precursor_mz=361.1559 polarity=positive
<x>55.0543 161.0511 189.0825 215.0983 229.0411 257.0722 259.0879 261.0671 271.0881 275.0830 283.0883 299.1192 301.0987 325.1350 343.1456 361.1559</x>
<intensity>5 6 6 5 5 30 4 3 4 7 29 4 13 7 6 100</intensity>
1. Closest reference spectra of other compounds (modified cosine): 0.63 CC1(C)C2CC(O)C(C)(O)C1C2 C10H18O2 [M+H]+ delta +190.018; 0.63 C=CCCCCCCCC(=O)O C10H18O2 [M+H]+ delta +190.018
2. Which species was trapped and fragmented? [M+H]+
3. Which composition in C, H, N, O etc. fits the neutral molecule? C19H21FN2O4
4. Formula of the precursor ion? C19H22FN2O4+
5. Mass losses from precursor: H2O (water) to 343.1456; H4O2 (two waters) to 325.1350
6. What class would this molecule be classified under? Organoheterocyclic compounds > Quinolines and derivatives > Quinoline carboxylic acids
7. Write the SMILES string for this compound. CC1CCc2c(N3CCC(O)CC3)c(F)cc3c(=O)c(C(=O)O)cn1c23
8. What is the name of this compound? nadifloxacin
9. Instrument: Orbitrap ID-X
10. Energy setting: NCE 20/60 merged
